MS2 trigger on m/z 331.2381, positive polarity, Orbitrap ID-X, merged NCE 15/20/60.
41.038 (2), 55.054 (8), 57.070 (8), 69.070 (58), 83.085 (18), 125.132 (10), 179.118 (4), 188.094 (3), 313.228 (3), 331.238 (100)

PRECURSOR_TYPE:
[M+H]+
State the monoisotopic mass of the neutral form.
330.2307
Candidate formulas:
C20H30N2O2 (+0.3 ppm), C13H30N8S (-1.8 ppm), C15H31ClN6 (+2.9 ppm), C15H30F4N2O (+4.2 ppm), C13H27FN8O (+5.0 ppm); 8 CHNOPSFCl formulas within 5 ppm
State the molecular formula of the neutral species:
C20H30N2O2
What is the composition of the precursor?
C20H31N2O2+
Diagnostic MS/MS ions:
57.070 = butyl cation
Identify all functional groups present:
amide, aniline nitrogen, benzene ring, morpholine
Proposed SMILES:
CCCC1CCC(C(=O)Nc2ccccc2N2CCOCC2)CC1
Putative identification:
N-[2-(morpholin-4-yl)phenyl]-4-propylcyclohexanecarboxamide
